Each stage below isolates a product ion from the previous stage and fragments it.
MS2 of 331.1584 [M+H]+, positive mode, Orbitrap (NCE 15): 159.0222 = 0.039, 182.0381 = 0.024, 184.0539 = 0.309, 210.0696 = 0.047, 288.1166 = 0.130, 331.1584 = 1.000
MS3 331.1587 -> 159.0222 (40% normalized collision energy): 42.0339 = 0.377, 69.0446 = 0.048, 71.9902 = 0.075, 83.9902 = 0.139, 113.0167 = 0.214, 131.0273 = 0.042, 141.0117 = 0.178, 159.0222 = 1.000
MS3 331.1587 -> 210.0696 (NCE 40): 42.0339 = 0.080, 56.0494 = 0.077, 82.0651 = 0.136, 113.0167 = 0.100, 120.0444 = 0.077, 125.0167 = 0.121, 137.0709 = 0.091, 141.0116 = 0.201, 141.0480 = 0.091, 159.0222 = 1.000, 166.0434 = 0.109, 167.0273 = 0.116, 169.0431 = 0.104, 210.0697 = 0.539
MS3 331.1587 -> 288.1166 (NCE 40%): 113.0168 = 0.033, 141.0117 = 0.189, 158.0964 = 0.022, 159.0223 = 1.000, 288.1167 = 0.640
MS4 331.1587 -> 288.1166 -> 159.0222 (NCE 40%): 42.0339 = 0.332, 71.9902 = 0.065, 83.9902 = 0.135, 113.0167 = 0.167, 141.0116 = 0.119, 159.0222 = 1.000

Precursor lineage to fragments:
C17H23N4OS+ -(C8H11N)-> C9H12N3OS+
C17H23N4OS+ -(C2H5N)-> C15H18N3OS+
{"formula": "C17H22N4OS", "smiles": "CNc1nc(C(=O)N2CCN(c3cccc(C)c3C)CC2)cs1"}
